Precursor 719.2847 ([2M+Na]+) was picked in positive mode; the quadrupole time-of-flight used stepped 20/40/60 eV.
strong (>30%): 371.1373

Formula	C21H20N2O3
Rdbe	13
